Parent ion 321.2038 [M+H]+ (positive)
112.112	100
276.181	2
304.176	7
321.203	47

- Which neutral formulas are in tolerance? C15H24N6O2 (+1.4 ppm), C12H25FN6O3 (-2.2 ppm), C10H24F4N6O (+5.5 ppm); 21 CHNOPSFCl formulas within 10 ppm
- Which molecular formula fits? C15H24N6O2
- MS2 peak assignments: 304.176 C15H22N5O2+, 112.112 C7H14N+
- What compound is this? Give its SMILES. Cc1nnc2n1CC(C(N)=O)N(C(=O)CN1CCC(C)CC1)C2
- Which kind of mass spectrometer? Bruker timsTOF Pro 2
- CE: 20 eV
- CCS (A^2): 175.9
